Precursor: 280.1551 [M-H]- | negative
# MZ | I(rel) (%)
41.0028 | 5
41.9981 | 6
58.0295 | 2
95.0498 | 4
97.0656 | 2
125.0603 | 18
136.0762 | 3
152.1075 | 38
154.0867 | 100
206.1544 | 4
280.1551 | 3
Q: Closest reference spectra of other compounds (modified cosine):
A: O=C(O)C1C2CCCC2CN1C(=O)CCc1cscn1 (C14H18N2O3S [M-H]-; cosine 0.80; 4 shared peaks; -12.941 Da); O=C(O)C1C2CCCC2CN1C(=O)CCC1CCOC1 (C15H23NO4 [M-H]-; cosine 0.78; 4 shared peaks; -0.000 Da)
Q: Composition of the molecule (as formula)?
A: C15H23NO4
Q: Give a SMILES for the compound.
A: O=C(O)C1CC12CCN(C(=O)CCC1CCCO1)CC2
Q: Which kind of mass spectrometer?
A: Orbitrap ID-X
Q: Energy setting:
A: NCE 45%
